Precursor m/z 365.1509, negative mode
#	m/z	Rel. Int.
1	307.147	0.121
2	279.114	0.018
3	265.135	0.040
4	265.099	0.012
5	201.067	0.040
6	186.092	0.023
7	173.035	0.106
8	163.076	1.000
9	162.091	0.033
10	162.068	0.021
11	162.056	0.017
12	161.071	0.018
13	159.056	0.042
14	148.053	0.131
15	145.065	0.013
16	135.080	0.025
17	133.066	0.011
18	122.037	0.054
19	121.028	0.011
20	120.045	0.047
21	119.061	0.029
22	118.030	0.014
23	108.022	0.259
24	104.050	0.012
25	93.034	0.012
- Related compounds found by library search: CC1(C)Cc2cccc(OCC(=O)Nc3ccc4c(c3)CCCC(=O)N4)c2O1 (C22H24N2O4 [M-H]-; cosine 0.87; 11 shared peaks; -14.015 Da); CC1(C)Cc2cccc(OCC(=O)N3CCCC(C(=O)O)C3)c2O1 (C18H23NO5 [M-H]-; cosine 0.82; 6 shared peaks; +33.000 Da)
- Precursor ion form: [M-H]-
- Candidate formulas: C21H22N2O4 (+0.6 ppm), C13H23F5N2O4 (+1.0 ppm), C14H19F5N6 (-2.6 ppm), C11H20F6N6O (-5.7 ppm), C11H21ClF2N10 (-7.0 ppm); 80 CHNOPSFCl formulas within 10 ppm
- Molecular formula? C21H22N2O4
- Top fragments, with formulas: 163.076 C10H11O2-, 148.053 C9H8O2-, 108.022 C6H4O2-
- Annotated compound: 2-[(2,2-dimethyl-2,3-dihydro-1-benzofuran-7-yl)oxy]-N-(2-oxo-1,2,3,4-tetrahydroquinolin-7-yl)acetamide
- Putative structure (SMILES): CC1(C)Cc2cccc(OCC(=O)Nc3ccc4c(c3)NC(=O)CC4)c2O1
- Instrument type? Bruker timsTOF Pro 2
- CE: 60 eV
- Collision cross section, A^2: 198.6
